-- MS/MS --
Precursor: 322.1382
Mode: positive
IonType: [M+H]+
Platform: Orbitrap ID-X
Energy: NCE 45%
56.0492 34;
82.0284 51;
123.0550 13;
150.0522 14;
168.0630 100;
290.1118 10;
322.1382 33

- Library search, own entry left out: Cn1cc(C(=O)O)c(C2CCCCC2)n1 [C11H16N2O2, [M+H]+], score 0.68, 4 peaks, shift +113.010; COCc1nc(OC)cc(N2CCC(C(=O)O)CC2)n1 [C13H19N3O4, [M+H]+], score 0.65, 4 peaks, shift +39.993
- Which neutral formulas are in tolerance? C10H19F4N3O4 (-0.8 ppm), C9H20N7O4P (-1.6 ppm), C13H18F3N3O3 (+2.8 ppm), C9H17F2N9S (+4.2 ppm); 21 CHNOPSFCl formulas within 5 ppm
- Which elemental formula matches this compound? C13H18F3N3O3
- Structure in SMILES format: c1(N2CCC(O)(C(F)(F)F)CC2)cc(OC)nc(COC)n1
